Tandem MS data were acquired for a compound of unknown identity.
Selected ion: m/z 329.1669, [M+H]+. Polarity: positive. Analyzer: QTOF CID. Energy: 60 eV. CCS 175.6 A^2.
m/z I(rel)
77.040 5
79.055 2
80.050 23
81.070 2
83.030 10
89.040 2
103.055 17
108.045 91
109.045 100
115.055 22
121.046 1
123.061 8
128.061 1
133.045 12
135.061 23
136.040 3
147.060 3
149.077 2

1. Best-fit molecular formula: C19H21FN2O2
2. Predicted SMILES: Cc1cc(O)nc(C(=O)N2CCCC2(C)Cc2cccc(F)c2)c1
